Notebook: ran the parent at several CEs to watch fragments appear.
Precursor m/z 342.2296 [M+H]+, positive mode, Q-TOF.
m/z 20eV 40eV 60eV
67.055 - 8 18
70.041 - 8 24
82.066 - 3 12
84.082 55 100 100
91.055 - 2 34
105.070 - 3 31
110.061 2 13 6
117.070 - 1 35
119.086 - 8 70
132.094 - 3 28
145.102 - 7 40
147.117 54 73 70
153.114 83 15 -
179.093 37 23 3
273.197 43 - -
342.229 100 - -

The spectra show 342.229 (C19H28N5O+) as the strongest signal at low energy, with 84.082 (C5H10N+) taking its place at high energy.
{"formula": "C19H27N5O", "name": "4-(1H-1,2,4-triazol-1-yl)-N-[2-(2,4,6-trimethylphenyl)ethyl]piperidine-1-carboxamide", "smiles": "Cc1cc(C)c(CCNC(=O)N2CCC(n3cncn3)CC2)c(C)c1"}
